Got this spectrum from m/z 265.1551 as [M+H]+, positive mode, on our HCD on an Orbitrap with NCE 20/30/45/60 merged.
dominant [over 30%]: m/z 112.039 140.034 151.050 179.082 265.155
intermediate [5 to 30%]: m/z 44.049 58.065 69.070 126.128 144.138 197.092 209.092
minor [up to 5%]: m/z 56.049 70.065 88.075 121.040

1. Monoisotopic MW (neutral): 264.1474
2. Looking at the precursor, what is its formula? C14H21N2O3+
3. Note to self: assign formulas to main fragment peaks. 179.082 C9H11N2O2+, 151.050 C7H7N2O2+, 144.138 C8H18NO+, 112.039 C5H6NO2+, 44.049 C2H6N+
4. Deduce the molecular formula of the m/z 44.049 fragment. C2H6N+
5. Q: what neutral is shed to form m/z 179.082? C5H10O
6. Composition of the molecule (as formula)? C14H20N2O3
7. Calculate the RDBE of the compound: 6
8. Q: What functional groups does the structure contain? amide, phenol, pyridine
9. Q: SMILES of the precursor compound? CC(C)C1CN(C(=O)c2ncccc2O)CCCO1
